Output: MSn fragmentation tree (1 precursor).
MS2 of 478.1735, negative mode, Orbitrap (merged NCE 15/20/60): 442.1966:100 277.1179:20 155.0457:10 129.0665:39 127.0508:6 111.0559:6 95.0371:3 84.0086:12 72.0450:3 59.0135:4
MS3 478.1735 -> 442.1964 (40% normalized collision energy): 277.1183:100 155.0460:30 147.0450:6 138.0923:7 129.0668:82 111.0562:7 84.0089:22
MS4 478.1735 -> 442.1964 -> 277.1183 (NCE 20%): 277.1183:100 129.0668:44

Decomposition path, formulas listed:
C23H29ClN3O6- -(ClH)-> C23H28N3O6- -(C9H11NO2)-> C14H17N2O4-
{"adduct": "[M+Cl]-", "formula": "C23H29N3O6", "smiles": "C1(C(=O)NC(CC(=O)O)c2ccccc2)CC(O)CN1C(=O)C(c1cc(C)no1)C(C)C", "name": "VHL Ligand 8"}
